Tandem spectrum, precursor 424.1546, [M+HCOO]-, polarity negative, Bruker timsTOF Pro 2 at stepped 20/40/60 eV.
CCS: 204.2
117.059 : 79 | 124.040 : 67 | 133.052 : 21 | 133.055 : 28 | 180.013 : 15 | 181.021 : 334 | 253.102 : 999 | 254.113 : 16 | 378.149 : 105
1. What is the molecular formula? C18H25N3O4S
2. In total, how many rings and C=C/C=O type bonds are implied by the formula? 8
3. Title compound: N,N-diethyl-1-[2-(5-oxopyrrolidin-2-yl)acetyl]-2,3-dihydro-1H-indole-5-sulfonamide
4. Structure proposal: CCN(CC)S(=O)(=O)c1ccc2c(c1)CCN2C(=O)CC1CCC(=O)N1
